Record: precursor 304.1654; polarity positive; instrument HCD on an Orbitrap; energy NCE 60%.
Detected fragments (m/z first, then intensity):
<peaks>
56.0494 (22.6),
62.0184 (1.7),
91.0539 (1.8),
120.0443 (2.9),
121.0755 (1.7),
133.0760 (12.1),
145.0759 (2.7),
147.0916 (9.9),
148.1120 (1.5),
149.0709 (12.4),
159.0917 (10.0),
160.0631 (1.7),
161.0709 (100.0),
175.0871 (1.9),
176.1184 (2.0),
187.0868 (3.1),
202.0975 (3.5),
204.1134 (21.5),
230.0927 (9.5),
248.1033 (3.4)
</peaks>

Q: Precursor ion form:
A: [M+H]+
Q: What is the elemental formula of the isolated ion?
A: C16H22N3O3+
Q: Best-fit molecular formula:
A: C16H21N3O3
Q: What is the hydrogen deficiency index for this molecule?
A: 8
Q: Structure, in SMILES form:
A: CC(C)(C)OC(=O)N1CCC2(CC1)C(=O)Nc1ncccc12
